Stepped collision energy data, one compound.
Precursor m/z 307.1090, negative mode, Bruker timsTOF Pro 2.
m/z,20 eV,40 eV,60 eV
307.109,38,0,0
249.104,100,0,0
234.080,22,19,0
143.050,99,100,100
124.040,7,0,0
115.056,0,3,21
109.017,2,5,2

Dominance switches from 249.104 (C16H13N2O-) to 143.050 (C10H7O-) across the collision energy range.
Q: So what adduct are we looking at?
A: [M-H]-
Q: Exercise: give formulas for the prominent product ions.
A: 249.104 C16H13N2O-; 143.050 C10H7O-; 115.056 C9H7-
Q: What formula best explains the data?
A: C18H16N2O3
Q: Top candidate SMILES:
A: COc1ccc(NC(=O)COc2ccc3ccccc3c2)cn1
